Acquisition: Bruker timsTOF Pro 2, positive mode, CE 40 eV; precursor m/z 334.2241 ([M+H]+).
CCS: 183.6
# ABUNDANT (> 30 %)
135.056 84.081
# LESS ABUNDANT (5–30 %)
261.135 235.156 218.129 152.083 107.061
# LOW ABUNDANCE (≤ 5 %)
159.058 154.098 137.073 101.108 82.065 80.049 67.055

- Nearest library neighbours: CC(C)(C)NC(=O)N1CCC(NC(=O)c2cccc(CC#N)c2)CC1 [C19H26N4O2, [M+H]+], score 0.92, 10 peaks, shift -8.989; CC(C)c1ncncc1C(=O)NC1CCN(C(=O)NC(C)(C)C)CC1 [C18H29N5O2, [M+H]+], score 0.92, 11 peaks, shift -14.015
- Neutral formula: C17H27N5O2
- Which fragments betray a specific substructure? 84.081 = tetrahydropyridinium (piperidine type)
- Structure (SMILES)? CCc1ncncc1C(=O)NC1CCN(C(=O)NC(C)(C)C)CC1
